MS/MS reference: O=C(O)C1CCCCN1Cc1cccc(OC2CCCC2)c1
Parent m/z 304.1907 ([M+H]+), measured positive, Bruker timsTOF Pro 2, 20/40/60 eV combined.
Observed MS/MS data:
# Intense, >30%
107.049	175.112	304.191
# Moderate, 5-30%
77.039	79.054
# Faint, <5%
128.071
